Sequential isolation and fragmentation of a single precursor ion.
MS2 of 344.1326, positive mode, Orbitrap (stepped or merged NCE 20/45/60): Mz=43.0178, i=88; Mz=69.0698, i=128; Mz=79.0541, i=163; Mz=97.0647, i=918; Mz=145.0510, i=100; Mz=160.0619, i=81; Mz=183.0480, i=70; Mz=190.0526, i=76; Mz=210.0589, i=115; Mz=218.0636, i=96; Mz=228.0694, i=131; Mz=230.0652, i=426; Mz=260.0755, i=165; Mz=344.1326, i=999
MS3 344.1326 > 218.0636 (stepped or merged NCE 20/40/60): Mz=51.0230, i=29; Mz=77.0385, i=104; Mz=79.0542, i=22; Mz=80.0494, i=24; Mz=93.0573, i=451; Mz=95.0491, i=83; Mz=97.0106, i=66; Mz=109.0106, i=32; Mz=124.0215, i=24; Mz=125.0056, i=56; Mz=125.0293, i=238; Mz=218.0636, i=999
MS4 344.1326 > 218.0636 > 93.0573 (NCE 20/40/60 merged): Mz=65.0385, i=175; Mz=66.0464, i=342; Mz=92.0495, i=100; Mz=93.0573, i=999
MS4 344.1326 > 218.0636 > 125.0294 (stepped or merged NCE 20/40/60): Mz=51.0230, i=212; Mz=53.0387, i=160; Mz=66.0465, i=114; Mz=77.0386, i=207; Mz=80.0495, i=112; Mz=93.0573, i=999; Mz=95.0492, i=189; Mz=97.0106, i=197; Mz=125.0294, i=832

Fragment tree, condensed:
C14H17F3N5O2+ -(C7H10O2)-> C7H7F3N5+
What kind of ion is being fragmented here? [M+H]+
What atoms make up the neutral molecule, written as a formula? C14H16F3N5O2
Connectivity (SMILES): n1c[nH]c2c(N3CCOC4(CCCOC4)C3)nc(C(F)(F)F)nc12
